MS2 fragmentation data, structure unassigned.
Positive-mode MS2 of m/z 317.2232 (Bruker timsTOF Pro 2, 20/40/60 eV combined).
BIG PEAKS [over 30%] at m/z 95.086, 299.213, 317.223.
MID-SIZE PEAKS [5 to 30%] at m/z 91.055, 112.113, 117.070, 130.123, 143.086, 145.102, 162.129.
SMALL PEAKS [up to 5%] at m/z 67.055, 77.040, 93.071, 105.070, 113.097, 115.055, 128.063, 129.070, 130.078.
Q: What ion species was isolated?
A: [M+H]+
Q: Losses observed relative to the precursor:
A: H2O (water) to 299.213
Q: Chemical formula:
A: C19H28N2O2
Q: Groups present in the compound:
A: alcohol, urea, benzene ring
Q: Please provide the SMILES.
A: CC1(CNC(=O)NCC2CCCC(O)C2)Cc2ccccc2C1
Q: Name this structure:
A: 1-[(3-hydroxycyclohexyl)methyl]-3-[(2-methyl-2,3-dihydro-1H-inden-2-yl)methyl]urea
